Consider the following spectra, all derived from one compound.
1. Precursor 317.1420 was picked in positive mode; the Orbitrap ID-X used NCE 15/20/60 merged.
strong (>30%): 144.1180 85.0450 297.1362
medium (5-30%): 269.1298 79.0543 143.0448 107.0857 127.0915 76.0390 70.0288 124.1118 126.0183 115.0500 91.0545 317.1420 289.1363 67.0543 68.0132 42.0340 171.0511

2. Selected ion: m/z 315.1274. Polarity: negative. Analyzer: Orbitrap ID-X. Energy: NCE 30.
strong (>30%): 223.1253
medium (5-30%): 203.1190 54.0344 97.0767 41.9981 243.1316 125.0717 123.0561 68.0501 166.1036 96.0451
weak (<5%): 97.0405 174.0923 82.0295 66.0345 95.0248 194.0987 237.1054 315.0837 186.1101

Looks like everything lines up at 316.1347 from 317.1420 as [M+H]+, 316.1347 from 315.1274 as [M-H]- neutral.
- Based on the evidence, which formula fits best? C13H18F2N4O3
- What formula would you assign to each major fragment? from the [M-H]- precursor, 96.0451 C5H6NO-, 68.0501 C4H6N-, 54.0344 C3H4N-, 41.9981 CNO-
- Candidate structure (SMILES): FC1(F)CCC(C(C)NC(=O)c2cn(CC(=O)O)nn2)CC1
